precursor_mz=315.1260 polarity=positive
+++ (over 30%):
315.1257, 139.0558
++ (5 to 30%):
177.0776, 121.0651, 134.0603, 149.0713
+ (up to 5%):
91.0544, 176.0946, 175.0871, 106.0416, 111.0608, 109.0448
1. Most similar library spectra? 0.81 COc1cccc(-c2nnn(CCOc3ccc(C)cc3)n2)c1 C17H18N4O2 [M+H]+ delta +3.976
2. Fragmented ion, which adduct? [M+H]+
3. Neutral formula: C16H15FN4O2
4. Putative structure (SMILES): COc1cccc(-c2nnn(CCOc3ccccc3F)n2)c1
5. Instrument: Bruker timsTOF Pro 2
6. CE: 20 eV
7. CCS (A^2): 172.4
